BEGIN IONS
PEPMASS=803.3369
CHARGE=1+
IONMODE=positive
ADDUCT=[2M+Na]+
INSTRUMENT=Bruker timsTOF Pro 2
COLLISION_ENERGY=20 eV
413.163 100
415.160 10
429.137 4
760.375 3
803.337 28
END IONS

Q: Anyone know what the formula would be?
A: C19H26N4O3S
